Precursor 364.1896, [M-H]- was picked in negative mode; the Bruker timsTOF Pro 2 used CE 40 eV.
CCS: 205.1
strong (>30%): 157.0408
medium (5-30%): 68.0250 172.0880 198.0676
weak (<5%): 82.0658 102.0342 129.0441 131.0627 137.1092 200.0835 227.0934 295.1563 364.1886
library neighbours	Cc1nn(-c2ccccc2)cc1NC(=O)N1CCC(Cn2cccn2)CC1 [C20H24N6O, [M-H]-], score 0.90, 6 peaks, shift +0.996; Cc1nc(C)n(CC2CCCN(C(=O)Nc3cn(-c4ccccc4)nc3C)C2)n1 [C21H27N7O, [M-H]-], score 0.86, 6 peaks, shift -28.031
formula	C19H23N7O
smiles	Cc1nn(-c2ccccc2)cc1NC(=O)N1CCCC(Cn2ccnn2)C1
